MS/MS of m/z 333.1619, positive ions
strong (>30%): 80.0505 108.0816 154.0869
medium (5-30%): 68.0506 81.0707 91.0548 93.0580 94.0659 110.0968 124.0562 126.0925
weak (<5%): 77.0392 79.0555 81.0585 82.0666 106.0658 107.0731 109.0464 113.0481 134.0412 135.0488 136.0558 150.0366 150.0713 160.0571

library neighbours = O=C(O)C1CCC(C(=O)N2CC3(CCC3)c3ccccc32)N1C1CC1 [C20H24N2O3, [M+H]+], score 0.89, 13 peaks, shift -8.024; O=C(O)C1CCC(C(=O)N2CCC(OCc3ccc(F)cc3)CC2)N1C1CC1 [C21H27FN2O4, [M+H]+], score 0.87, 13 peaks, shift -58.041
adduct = [M+H]+
neutral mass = 332.1536
candidate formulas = C17H26ClFO3 (-2.5 ppm), C18H21FN2O3 (+3.0 ppm), C15H25FN2O3S (-7.1 ppm), C8H25FN8OS2 (-9.2 ppm); 53 CHNOPSFCl formulas within 10 ppm
formula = C18H21FN2O3
fragments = 150.0713 C9H9FN+, 135.0488 C8H6FN+, 126.0925 C7H12NO+, 124.0562 C7H7FN+, 110.0968 C7H12N+, 91.0548 C7H7+, 81.0707 C6H9+, 68.0506 C4H6N+
groups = carboxylic acid, amide, tertiary amine, benzene ring, pyrrolidine, aryl fluoride
smiles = O=C(O)C1CCC(C(=O)N2CCCc3cc(F)ccc32)N1C1CC1
name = 1-cyclopropyl-5-(6-fluoro-1,2,3,4-tetrahydroquinoline-1-carbonyl)pyrrolidine-2-carboxylic acid
instrument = Bruker timsTOF Pro 2
collision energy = 60 eV
ccs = 175.1
